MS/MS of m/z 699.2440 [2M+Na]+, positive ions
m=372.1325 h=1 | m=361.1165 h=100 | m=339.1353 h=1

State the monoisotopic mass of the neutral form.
338.1267
Write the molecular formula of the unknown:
C19H18N2O4
Q: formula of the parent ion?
C38H36N4NaO8+
MS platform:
Bruker timsTOF Pro 2
Energy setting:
stepped 20/40/60 eV
CCS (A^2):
252.9
